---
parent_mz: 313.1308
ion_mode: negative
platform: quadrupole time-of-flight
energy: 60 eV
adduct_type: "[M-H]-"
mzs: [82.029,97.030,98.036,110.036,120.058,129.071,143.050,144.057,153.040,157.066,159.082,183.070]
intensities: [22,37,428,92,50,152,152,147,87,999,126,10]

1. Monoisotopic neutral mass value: 314.1379
2. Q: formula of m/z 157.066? C11H9O-
3. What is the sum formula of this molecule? C16H18N4O3
4. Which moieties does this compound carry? amide; benzene ring; furan
5. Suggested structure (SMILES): Cc1ccc(C)c2c(C)c(C(=O)NCCc3n[nH]c(=O)[nH]3)oc12
